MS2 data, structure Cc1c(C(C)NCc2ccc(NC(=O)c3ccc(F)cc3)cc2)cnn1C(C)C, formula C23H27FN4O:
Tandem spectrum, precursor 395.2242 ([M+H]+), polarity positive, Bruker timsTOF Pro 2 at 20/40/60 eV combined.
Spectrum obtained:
strong (>30%): 395.2250 109.0763 123.0244
medium (5-30%): 151.1237 228.0825 83.0604 106.0651
weak (<5%): 111.0917
Collision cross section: 192.1
